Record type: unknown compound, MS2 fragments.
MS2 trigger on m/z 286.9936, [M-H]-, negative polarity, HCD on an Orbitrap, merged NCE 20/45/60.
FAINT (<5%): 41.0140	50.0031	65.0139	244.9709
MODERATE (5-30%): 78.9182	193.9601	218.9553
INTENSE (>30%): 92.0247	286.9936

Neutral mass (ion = [M-H]-): 286.9936 + 1.0073 = 288.0009 Da.
Elemental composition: C12H9BrN4, -0.6 ppm, RDBE 10.
Fragment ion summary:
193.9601 C8H5BrN-, loss of C4H3N3
92.0247 C4H2N3-, loss of C8H6BrN
78.9182 Br-, loss of C12H8N4; bromide
Portions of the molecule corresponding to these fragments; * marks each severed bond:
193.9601 *c1c[nH]c2ccc(Br)cc12
92.0247 *c1ccnc(N)n1
The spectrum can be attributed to 4-(5-bromo-1H-indol-3-yl)pyrimidin-2-amine, C12H9BrN4, Nc1nccc(-c2c[nH]c3ccc(Br)cc23)n1.
NP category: Alkaloids; Histidine alkaloids
